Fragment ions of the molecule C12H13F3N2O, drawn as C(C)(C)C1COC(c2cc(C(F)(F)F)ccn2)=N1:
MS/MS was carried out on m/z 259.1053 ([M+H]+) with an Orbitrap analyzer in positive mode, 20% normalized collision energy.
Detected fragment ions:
≤ 5 % at m/z 45.0335, 191.0426, 203.0425.
5–30 % at m/z 69.0697, 173.0322.
> 30 % at m/z 259.1052.
